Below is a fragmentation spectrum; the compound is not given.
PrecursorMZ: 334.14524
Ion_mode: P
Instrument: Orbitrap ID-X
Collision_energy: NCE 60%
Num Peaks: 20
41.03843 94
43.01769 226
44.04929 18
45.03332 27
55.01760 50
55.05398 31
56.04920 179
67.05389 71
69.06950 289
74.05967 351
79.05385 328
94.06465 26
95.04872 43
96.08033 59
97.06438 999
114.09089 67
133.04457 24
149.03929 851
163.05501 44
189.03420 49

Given [M+H]+, one obtains M = 334.14524 - 1.0073 = 333.1380 Da.
Accurate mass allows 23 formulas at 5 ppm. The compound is C18H20FNO4 (+1.0 ppm, 9 rings plus double bonds).
Explaining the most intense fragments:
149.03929 C9H6FO+, loss of C9H15NO3
97.06438 C6H9O+, loss of C12H12FNO3
79.05385 C6H7+, loss of C12H14FNO4
74.05967 C3H8NO+, loss of C15H13FO3
69.06950 C5H9+, loss of C13H12FNO4
Explained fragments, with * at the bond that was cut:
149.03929 *Cc1coc2cc(F)ccc12
97.06438 *CC1(*)CCCOC1
Everything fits O=C(Cc1coc2cc(F)ccc12)N1CCOC2(CCCOC2)C1, a C18H20FNO4 molecule.
